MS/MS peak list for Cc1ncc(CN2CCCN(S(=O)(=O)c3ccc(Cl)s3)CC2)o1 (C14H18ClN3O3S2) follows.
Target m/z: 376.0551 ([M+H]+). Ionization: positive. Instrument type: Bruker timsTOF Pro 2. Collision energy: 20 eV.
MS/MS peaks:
96.045 999 C5H6NO+
281.018 859 C9H14ClN2O2S2+
376.056 821 C14H19ClN3O3S2+
279.003 67 C9H12ClN2O2S2+
98.085 32 C5H10N2+
